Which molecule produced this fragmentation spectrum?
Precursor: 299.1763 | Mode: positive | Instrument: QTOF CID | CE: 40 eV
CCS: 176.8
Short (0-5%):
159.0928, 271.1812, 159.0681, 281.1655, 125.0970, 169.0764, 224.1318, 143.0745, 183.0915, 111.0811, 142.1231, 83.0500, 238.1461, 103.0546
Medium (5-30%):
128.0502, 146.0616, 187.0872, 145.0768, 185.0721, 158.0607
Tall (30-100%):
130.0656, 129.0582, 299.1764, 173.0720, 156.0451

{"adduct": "[M+H]+", "formula": "C18H22N2O2", "smiles": "c1(C(=O)NCC2(CC)CCOCC2)ccnc2ccccc12"}
